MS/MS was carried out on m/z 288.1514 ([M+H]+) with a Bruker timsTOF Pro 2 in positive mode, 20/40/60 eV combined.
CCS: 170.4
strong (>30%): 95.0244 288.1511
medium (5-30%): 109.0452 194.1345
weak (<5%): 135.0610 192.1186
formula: C16H18FN3O
smiles: O=C(c1cc[nH]n1)N1CCC(Cc2ccc(F)cc2)CC1
